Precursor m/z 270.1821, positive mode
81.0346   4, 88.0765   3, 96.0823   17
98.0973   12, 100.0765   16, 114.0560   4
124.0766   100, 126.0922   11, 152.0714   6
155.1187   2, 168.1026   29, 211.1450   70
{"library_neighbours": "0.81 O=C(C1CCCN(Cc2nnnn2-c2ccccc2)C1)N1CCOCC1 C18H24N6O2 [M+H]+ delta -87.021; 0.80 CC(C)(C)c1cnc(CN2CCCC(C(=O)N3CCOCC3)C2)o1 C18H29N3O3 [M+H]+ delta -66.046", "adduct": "[M+H]+", "candidate_formulas": "C13H23N3O3 (+3.3 ppm), C11H25F2N3S (+4.1 ppm), C11H20FN7 (-5.9 ppm); 8 CHNOPSFCl formulas within 10 ppm", "formula": "C13H23N3O3", "fragments": "211.1450 C11H19N2O2+; 168.1026 C9H14NO2+; 124.0766 C7H10NO+", "diagnostic_ions": "100.0765 = methylene-morpholinium", "groups": "amide; tertiary amine; piperidine; morpholine", "smiles": "CNC(=O)CN1CCCC(C(=O)N2CCOCC2)C1", "instrument": "Bruker timsTOF Pro 2", "collision_energy": "40 eV", "ccs": "164.2"}
